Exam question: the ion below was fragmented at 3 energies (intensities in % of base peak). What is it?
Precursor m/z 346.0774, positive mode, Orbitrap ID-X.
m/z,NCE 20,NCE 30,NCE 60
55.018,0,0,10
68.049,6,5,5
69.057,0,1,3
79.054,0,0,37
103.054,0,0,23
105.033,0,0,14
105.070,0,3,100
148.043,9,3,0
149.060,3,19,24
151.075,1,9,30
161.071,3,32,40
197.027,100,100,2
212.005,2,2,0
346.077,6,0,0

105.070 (C8H9+) becomes the base peak at high energy, while 197.027 (C9H9O3S+) holds that role at low energy.
Precursor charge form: [M+H]+. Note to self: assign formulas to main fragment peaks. 197.027 C9H9O3S+, 105.070 C8H9+, 105.033 C7H5O+, 103.054 C8H7+, 79.054 C6H7+. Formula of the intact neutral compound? C14H19NO5S2. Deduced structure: O=S(=O)(c1ccc2c(c1)CCCO2)N1CCC(S(C)(=O)=O)C1.
